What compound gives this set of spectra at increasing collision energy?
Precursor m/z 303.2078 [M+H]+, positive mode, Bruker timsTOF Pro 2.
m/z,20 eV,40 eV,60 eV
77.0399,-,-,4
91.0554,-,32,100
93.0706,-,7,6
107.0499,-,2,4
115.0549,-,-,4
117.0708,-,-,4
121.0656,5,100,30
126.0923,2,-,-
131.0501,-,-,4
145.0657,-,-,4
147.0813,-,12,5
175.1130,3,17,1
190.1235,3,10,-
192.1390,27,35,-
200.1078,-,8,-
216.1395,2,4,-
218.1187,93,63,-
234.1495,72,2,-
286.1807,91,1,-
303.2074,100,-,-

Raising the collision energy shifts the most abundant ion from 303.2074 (C18H27N2O2+) to 91.0554 (C7H7+).
formula: C18H26N2O2
smiles: COc1ccccc1CC1CCCN1C(=O)CC1(N)CCC1
